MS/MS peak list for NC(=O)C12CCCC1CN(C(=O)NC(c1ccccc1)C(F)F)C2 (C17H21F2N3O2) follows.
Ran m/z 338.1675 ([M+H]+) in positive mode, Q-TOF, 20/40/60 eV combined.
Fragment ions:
{77.0389, 69}
{79.0545, 47}
{81.0701, 153}
{91.0547, 136}
{93.0704, 158}
{110.0970, 999}
{136.0763, 43}
{138.0924, 33}
{141.0515, 60}
{153.1030, 465}
{155.1182, 37}
{181.0980, 545}
{293.1467, 143}
{321.1419, 347}
{338.1683, 198}
Ion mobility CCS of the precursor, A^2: 175.8
